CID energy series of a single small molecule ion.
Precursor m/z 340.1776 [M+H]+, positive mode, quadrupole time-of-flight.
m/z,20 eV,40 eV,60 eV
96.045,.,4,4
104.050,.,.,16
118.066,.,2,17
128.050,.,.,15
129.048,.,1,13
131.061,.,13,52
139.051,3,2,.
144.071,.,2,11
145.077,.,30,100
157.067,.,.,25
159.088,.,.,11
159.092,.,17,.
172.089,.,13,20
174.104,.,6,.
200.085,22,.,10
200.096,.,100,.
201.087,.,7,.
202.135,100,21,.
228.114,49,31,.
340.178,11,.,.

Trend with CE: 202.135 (C12H16N3+) dominant early, 145.077 (C9H9N2+) dominant late.
{"fragments": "228.114 C13H14N3O+, 202.135 C12H16N3+, 172.089 C10H10N3+, 159.092 C10H11N2+, 145.077 C9H9N2+, 131.061 C8H7N2+, 128.050 C9H6N+, 118.066 C8H8N+", "formula": "C18H21N5O2", "smiles": "Cc1cc(CNC(=O)N2CCCN(c3ccccc3C#N)CC2)no1", "name": "4-(2-cyanophenyl)-N-[(5-methyl-1,2-oxazol-3-yl)methyl]-1,4-diazepane-1-carboxamide"}
